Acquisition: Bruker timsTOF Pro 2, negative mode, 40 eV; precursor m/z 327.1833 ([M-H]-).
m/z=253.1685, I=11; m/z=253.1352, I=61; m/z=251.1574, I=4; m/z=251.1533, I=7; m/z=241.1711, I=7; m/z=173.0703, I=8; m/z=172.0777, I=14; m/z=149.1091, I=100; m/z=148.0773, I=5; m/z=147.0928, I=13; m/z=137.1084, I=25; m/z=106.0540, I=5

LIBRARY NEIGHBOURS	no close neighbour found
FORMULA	C18H24N4O2
PRECURSOR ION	C18H23N4O2-
SMILES	Cc1ccc(C(=O)NC2CCCCC2n2cc(CO)nn2)c(C)c1
NAME	N-[(1S,2R)-2-[4-(hydroxymethyl)-1H-1,2,3-triazol-1-yl]cyclohexyl]-2,4-dimethylbenzamide
